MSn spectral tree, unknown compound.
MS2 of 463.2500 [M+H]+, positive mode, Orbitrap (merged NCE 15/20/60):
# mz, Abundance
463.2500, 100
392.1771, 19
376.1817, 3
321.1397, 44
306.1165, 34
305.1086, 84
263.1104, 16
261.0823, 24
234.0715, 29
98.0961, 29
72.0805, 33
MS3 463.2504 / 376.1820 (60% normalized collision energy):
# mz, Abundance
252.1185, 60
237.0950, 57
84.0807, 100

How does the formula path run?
C27H32FN4O2+, minus C4H9NO gives C23H23FN3O+
- Anyone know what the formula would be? C27H31FN4O2
- Connectivity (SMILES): O=C(NCCN1CCCC1)c1cc(-c2ccc(CN3CCOCC3)cc2)nc2ccc(F)cc12
